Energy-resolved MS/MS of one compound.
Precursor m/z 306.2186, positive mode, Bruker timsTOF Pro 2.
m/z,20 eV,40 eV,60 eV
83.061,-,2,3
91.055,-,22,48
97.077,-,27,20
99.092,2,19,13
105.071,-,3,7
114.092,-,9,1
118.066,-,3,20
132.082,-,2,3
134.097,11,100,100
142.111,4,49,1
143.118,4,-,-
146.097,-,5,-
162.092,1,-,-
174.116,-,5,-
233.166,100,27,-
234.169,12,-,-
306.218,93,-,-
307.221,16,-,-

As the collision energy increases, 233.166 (C14H21N2O+) gives way to 134.097 (C9H12N+) as the dominant ion.
Question: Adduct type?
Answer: [M+H]+
Question: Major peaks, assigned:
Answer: 233.166 C14H21N2O+, 142.111 C7H14N2O+, 134.097 C9H12N+, 118.066 C8H8N+, 99.092 C5H11N2+, 97.077 C5H9N2+, 91.055 C7H7+
Question: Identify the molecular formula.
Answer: C17H27N3O2
Question: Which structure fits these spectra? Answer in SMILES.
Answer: COCCN1CCN(C(C(=O)N(C)C)c2ccccc2)CC1
